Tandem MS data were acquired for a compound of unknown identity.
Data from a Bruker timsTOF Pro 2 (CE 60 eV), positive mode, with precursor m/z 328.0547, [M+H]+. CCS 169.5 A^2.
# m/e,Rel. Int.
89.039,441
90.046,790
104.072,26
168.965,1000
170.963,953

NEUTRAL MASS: 327.0470
FORMULA: C14H18BrNO3
GROUPS: ester; amide; benzene ring; aryl bromide
NAME: ethyl 2-[2-(4-bromophenyl)-N-ethylacetamido]acetate
SMILES: CCOC(=O)CN(CC)C(=O)Cc1ccc(Br)cc1
